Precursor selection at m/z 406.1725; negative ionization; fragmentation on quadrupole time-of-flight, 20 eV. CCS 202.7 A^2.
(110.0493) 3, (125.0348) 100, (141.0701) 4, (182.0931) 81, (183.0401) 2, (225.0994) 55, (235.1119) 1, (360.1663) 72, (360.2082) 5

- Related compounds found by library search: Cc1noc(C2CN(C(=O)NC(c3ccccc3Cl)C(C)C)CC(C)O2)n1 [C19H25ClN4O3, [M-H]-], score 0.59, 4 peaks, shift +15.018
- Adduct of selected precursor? [M+HCOO]-
- Molecule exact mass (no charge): 361.1750
- Which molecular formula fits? C17H23N5O4
- What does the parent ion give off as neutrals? CH2O2 (formic acid from the adduct) to 360.1663
- Which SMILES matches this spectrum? COc1cc(CCNC(=O)N2CC(C)OC(c3nc(C)no3)C2)ccn1
